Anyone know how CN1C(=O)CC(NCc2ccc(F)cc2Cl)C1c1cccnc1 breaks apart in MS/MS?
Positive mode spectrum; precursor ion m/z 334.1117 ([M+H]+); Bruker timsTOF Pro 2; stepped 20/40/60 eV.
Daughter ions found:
- strong: 143.007 [C7H5ClF+] 334.113 [C17H18ClFN3O+]
- medium: 92.050 94.066 123.093 212.028 [C10H8ClFNO+] 253.055 [C12H11ClFN2O+]
- weak: 80.051 107.030 [C7H4F+] 175.087 [C10H11N2O+] 265.091 [C14H15ClFN2+]
CCS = 174.8
